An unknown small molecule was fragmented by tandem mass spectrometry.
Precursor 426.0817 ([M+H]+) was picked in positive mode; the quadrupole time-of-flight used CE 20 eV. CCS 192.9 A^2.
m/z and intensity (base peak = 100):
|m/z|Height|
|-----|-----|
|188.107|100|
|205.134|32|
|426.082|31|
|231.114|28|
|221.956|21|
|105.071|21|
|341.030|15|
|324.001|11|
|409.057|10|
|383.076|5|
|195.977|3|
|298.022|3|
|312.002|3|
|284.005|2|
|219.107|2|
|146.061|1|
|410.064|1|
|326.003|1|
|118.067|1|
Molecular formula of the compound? C21H20BrN3O2. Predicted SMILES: O=C(NCc1cccc(CN2CCCC2=O)c1)c1cc2cc(Br)ccc2[nH]1. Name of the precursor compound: 5-bromo-N-({3-[(2-oxopyrrolidin-1-yl)methyl]phenyl}methyl)-1H-indole-2-carboxamide.
